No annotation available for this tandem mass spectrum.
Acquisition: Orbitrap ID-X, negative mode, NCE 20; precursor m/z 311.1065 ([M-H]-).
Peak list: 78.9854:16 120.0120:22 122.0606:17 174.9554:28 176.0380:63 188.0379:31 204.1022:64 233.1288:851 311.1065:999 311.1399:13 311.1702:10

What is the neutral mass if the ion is [M-H]-? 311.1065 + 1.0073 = 312.1138 Da.
Against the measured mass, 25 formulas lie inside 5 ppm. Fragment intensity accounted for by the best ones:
C9H21ClN6O2S +0.8 ppm, 92%
C8H21N6O3PS +1.4 ppm, 20%
C14H20N2O4S -1.9 ppm, 97%
C13H18FN4O2P -4.4 ppm, 94%
No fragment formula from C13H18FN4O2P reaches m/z 78.9854, yet C14H20N2O4S explains it as CH3O2S-.
In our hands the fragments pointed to C14H20N2O4S: -1.9 ppm, RDBE 6.
Taking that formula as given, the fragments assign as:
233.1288 C13H17N2O2-, loss of CH2O2S
204.1022 C12H14NO2-, loss of C2H5NO2S
188.0379 C7H10NO3S-, loss of C7H9NO
176.0380 C6H10NO3S-, loss of C8H9NO
Note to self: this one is COc1ccccc1NC(=O)C1CCCN(S(C)(=O)=O)C1, C14H20N2O4S.
